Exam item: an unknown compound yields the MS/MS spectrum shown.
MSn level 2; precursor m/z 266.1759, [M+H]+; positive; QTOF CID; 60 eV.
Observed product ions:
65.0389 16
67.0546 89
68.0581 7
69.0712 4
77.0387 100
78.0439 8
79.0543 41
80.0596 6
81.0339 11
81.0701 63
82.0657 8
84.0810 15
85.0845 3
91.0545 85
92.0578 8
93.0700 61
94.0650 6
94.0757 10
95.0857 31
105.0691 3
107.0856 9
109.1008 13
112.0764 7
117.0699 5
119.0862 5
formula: C15H23NO3
groups: carboxylic acid; amide; piperidine
smiles: CC1CCC(=CC(=O)N2CCC(C(=O)O)CC2)CC1
